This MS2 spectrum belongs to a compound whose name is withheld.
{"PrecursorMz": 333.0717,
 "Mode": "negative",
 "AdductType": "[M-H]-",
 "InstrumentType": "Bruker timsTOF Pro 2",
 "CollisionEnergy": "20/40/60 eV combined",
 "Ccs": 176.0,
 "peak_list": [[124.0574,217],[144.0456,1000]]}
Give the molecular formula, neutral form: C16H15FN2O3S
Canonical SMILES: CN(C(=O)NC1CS(=O)(=O)c2ccccc21)c1ccc(F)cc1
